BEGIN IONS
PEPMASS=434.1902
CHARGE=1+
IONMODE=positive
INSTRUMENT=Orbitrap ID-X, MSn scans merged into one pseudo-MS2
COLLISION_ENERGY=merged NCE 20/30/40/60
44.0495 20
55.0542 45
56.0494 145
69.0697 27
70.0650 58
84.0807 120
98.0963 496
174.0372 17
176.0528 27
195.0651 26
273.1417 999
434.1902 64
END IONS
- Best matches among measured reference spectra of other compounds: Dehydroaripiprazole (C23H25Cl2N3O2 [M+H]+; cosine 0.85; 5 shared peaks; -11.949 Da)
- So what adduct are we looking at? [M+H]+
- Candidate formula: C25H27N3O2S
- Precursor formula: C25H28N3O2S+
- Main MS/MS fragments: 273.1417 C16H21N2S+, 98.0963 C6H12N+, 84.0807 C5H10N+, 70.0650 C4H8N+, 56.0494 C3H6N+, 55.0542 C4H7+
- Structure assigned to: Brexpiprazole
- Give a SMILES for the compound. c12ccsc1cccc2N1CCN(CCCCOc2ccc3ccc(=O)[nH]c3c2)CC1
